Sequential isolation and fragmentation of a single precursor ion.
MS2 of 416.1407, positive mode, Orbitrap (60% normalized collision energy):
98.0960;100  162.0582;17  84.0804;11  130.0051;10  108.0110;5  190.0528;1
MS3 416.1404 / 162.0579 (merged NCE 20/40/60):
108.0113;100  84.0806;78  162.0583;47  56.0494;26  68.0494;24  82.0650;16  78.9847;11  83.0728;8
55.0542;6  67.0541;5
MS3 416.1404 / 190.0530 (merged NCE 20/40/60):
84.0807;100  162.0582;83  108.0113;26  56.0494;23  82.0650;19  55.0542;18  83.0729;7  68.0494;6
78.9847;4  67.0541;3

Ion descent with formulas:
C18H27ClN3O4S+, minus C12H15ClN2O2 gives C6H12NO2S+
C18H27ClN3O4S+, minus C11H15ClN2O gives C7H12NO3S+
Q: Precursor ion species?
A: [M+H]+
Q: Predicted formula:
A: C18H26ClN3O4S
Q: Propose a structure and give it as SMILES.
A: CS(=O)(=O)N1CCC(C(=O)N2CCC(COc3ccncc3Cl)CC2)CC1
